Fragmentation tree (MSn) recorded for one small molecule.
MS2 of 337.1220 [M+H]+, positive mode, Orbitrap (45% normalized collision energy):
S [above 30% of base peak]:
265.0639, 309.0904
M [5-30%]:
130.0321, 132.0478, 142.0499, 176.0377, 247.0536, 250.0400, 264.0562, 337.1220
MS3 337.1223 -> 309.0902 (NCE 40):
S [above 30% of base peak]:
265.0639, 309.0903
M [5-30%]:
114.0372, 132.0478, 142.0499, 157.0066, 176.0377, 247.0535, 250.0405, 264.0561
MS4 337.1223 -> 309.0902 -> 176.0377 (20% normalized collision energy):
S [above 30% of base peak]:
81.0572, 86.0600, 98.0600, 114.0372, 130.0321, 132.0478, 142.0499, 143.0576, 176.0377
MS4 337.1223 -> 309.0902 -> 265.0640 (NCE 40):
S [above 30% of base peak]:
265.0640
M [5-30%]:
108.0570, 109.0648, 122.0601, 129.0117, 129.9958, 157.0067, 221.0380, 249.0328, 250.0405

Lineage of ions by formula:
C16H21N2O4S+ -(C2H4)-> C14H17N2O4S+ -(C2H4O)-> C12H13N2O3S+
{"formula": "C16H20N2O4S", "smiles": "O(C)c1ccc(N=c2sc(C(=O)OCC)c(C)n2CCO)cc1"}
